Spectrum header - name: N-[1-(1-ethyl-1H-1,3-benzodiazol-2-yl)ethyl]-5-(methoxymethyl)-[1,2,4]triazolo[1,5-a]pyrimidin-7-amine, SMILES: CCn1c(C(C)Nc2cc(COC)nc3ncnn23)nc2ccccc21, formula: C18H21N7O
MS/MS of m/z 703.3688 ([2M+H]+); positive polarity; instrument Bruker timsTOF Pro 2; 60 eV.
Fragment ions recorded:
145.077 [56][C9H9N2+] 148.064 [22][C6H6N5+] 173.109 [999][C11H13N2+] 174.116 [42][C11H14N2+] 180.084 [22] 180.089 [97][C7H10N5O+] 352.191 [23][C18H22N7O+]
